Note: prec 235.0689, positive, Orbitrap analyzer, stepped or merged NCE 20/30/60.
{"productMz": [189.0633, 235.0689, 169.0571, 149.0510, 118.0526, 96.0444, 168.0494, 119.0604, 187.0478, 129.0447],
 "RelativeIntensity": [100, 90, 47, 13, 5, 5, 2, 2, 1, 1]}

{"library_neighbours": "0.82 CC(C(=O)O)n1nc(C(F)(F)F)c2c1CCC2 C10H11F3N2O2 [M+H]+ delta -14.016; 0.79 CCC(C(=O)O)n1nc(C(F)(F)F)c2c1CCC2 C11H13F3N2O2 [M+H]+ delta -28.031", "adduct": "[M+H]+", "candidate_formulas": "C9H9F3N2O2 (0.0 ppm), C7H14N4OS2 (+3.1 ppm), C12H11FN2S (-4.6 ppm), C6H10F4N2O3 (-4.8 ppm); 9 CHNOPSFCl formulas within 5 ppm", "formula": "C9H9F3N2O2", "neutral_losses": "CH2O2 (formic acid (or H2O + CO)) to 189.0633", "rdbe": "5", "name": "2-(trifluoromethyl)-5H,6H,7H,8H-imidazo[1,2-a]pyridine-8-carboxylic acid", "smiles": "O=C(O)C1CCCn2cc(C(F)(F)F)nc21"}
